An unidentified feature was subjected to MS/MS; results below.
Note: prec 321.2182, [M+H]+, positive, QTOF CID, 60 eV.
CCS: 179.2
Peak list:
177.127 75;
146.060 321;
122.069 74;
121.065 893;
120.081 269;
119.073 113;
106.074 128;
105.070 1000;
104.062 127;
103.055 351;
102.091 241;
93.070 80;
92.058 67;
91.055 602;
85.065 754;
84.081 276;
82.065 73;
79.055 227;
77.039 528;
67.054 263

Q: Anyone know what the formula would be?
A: C18H28N2O3
Q: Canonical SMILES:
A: c1cc(CNC(=O)NCC2CCCO2)cc(COC(C)(C)C)c1
